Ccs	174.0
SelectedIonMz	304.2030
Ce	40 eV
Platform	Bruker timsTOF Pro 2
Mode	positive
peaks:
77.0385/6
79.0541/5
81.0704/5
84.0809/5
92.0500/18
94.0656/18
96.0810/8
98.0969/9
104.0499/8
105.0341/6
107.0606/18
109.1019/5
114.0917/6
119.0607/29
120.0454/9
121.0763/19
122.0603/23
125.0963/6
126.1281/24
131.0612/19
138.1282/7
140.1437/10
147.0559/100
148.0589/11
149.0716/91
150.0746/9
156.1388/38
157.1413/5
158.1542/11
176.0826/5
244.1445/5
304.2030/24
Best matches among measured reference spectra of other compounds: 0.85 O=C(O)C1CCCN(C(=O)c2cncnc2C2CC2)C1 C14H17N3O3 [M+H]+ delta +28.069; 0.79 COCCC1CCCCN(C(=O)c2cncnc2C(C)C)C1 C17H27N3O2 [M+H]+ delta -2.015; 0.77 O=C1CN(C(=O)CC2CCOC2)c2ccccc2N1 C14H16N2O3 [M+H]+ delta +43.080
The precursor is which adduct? [M+H]+
Neutral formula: C17H25N3O2
Give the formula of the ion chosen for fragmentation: C17H26N3O2+
Product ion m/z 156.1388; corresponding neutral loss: C8H8N2O
Proposed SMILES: C1CC1c1ncncc1C(=O)N1CCCC(CO)(C(C)C)C1
